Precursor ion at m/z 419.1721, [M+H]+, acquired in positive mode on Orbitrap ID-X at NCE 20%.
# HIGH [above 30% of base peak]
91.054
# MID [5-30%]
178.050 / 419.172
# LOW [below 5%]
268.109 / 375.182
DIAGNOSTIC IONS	91.054 = benzyl/tropylium
FORMULA	C23H22N4O4
RDBE	15
GROUPS	amide; carbamate; benzene ring; pyrimidine
SMILES	O=C(NCc1ccc(C(=O)N2CCc3c(nc[nH]c3=O)C2)cc1)OCc1ccccc1
